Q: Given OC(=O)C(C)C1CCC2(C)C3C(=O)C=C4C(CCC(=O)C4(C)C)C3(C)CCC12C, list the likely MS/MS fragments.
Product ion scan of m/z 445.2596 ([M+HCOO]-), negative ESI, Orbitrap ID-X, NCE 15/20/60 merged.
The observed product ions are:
163.112=2 313.252=8 325.215=3 399.252=100
